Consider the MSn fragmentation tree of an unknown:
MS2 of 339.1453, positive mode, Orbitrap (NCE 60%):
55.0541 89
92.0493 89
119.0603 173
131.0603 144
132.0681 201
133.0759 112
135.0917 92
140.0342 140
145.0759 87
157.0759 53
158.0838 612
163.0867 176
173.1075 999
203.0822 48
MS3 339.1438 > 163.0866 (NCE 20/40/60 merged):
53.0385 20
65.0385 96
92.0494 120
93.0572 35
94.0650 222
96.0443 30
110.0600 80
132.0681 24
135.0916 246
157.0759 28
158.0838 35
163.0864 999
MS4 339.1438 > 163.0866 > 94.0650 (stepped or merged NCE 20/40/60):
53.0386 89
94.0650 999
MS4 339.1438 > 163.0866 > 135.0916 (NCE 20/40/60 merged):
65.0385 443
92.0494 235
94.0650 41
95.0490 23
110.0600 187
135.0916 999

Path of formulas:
C18H19N4O3+ -(C9H8N2O2)-> C9H11N2O+ -(CO)-> C8H11N2+
{"adduct": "[M+H]+", "formula": "C18H18N4O3", "smiles": "CC(C)C(NC(=O)c1ccc(C(=O)O)cn1)c1nc2ccccc2[nH]1"}
